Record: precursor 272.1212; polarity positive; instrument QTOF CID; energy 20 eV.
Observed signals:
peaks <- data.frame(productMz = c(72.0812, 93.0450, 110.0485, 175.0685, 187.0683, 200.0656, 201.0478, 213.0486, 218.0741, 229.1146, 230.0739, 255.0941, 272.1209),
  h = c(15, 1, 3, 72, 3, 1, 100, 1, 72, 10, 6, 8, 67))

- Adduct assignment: [M+H]+
- Can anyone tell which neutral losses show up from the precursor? H3N (ammonia) to 255.0941
- Candidate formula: C12H15F2N3O2
- Candidate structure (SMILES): O=C(NCC1CC1)Nc1cccc(OCC(F)F)n1
